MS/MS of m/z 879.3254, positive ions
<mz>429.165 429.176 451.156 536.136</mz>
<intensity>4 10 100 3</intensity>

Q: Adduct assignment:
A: [2M+Na]+
Q: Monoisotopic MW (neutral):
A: 428.1671
Q: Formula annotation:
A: C19H23F3N4O4
Q: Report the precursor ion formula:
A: C38H46F6N8NaO8+
Q: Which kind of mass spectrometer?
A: Bruker timsTOF Pro 2
Q: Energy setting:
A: 20 eV
Q: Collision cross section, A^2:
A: 284.4
